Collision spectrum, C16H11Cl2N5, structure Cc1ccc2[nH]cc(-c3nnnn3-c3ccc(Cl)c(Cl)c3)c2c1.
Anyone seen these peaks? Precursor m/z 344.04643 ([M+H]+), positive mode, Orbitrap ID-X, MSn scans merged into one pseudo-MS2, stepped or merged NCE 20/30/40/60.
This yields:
```
281.07149|100
301.02928|85
280.06378|39
130.06499|24 [C9H8N+]
344.04613|20 [C16H12Cl2N5+]
145.07588|18
103.05404|13
246.10256|13
155.06013|11
289.02943|11
156.06798|11
245.09465|10
244.08687|10
316.04023|10
231.07917|9
172.96671|8
157.07592|8
254.06043|6
118.06503|5 [C8H8N+]
91.05410|5
```
